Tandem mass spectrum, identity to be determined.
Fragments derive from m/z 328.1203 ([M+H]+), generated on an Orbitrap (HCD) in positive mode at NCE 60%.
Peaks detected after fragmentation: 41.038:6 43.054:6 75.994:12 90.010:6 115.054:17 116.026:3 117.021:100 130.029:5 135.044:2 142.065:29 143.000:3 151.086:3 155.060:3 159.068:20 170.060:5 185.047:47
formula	C18H18ClN3O
smiles	CCCc1nn(C)c(C(=O)Nc2cccc3ccccc23)c1Cl
